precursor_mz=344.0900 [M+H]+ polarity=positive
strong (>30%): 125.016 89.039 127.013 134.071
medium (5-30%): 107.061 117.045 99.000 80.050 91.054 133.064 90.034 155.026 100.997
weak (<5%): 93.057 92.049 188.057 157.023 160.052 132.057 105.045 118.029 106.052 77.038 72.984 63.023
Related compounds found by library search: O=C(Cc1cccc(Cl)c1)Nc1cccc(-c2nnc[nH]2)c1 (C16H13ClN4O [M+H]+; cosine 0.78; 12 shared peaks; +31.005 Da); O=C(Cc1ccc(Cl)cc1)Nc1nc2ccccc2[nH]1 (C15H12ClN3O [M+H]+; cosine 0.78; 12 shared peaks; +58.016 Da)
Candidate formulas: C13H18Cl2F3N3 (-0.8 ppm), C16H14ClN5O2 (-2.6 ppm), C11H11F2N7O4 (-3.9 ppm); 90 CHNOPSFCl formulas within 10 ppm
From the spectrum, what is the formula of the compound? C16H14ClN5O2
For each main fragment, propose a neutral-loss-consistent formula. 133.064 C9H9O+, 125.016 C7H6Cl+, 99.000 C5H4Cl+, 91.054 C7H7+, 89.039 C7H5+
Structural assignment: COc1ccc(Cl)cc1CC(=O)Nc1cccc(-n2cnnn2)c1
Which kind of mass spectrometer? Bruker timsTOF Pro 2
Which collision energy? 60 eV
CCS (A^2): 190.4
